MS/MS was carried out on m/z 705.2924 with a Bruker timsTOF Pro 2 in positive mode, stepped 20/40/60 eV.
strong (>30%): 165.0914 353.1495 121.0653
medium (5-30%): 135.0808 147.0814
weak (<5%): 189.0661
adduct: [2M+H]+
neutral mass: 352.1423
formula: C20H20N2O4
rdbe: 12
smiles: COc1ccc(C(CCO)NC(=O)c2c[nH]c(=O)c3ccccc23)cc1
